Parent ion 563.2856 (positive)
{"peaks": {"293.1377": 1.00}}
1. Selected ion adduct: [2M+Na]+
2. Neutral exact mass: 270.1481
3. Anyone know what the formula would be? C15H18N4O
4. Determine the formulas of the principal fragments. 293.1377 C15H18N4NaO+
5. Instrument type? Bruker timsTOF Pro 2
6. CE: 40 eV
7. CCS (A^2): 229.5
